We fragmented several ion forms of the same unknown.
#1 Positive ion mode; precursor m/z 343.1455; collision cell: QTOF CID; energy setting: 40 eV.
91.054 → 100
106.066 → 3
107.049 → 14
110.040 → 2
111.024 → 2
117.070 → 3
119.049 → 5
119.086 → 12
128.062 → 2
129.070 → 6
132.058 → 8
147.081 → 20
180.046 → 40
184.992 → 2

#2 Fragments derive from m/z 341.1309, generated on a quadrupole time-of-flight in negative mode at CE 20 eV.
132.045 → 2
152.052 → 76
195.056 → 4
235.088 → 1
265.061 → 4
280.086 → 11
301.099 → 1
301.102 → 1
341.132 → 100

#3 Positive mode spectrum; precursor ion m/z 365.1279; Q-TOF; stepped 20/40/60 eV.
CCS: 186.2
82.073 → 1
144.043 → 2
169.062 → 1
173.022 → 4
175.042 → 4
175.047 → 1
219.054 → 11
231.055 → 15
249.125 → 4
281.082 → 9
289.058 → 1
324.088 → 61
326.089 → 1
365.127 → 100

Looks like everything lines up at 342.1382 from 343.1455 as [M+H]+; 342.1382 from 341.1309 as [M-H]-; 342.1387 from 365.1279 as [M+Na]+ neutral.
Formula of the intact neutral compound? C19H19FN2O3. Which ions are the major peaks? from the [M-H]- precursor, 280.086 C16H12N2O3-, 265.061 C15H9N2O3-, 152.052 C8H7FNO-. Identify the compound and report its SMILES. C=CCOc1ccccc1CNC(=O)c1cc(NC(C)=O)ccc1F.
